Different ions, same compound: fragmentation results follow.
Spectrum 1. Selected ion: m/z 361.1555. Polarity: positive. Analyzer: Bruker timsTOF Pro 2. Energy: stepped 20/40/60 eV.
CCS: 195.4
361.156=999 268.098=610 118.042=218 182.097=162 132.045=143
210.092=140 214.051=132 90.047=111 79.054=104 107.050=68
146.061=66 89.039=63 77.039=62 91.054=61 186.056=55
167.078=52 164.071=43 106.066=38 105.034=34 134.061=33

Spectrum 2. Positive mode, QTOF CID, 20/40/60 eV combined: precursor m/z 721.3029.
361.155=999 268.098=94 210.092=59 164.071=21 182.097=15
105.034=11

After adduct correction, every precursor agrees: 360.1482 from 361.1555 as [M+H]+; 360.1478 from 721.3029 as [2M+H]+.
Formula: C22H20N2O3
Fragments: from the [M+H]+ precursor, 268.098 C16H14NO3+, 210.092 C14H12NO+, 182.097 C13H12N+, 132.045 C8H6NO+, 118.042 C8H6O+
Smiles: O=C(Nc1ccccc1)c1ccc(CN2C(=O)C3CC=CCC3C2=O)cc1
Name: 4-[(1,3-dioxo-2,3,3a,4,7,7a-hexahydro-1H-isoindol-2-yl)methyl]-N-phenylbenzamide
